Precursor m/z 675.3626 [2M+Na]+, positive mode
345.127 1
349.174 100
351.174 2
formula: C17H22N6O
rdbe: 10
instrument: Bruker timsTOF Pro 2
collision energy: 20/40/60 eV combined
ccs: 263.6
